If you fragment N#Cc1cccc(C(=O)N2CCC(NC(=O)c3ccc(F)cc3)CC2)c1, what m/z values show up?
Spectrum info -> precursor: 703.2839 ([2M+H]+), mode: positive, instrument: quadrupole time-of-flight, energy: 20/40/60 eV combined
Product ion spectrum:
strong (>30%): 123.0245 [C7H4FO+]
medium (5-30%): 130.0294
weak (<5%): 212.1173 [C13H14N3+] 213.1017 [C13H13N2O+]
CCS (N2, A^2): 262.3
